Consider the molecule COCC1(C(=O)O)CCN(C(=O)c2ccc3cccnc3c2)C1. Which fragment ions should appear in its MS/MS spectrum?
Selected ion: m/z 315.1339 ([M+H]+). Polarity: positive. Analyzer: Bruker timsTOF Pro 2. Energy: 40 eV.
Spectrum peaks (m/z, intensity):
big peaks [> 30 %]: m/z 156.045 128.050
mid-size peaks [5–30 %]: m/z 239.119 158.059 130.065
small peaks [≤ 5 %]: m/z 185.072 110.061
